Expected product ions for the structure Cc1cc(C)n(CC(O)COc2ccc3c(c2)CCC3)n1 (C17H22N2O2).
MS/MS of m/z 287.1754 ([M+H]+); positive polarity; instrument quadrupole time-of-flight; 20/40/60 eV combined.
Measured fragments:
mz,intensity
79.055,3
82.065,3
91.055,10
95.061,3
97.076,19
105.070,3
109.077,65
115.055,11
117.070,15
123.092,3
135.092,12
137.108,7
145.066,5
145.102,5
147.081,2
153.103,100
173.097,8
287.176,99
Ion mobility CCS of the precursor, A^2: 171.7
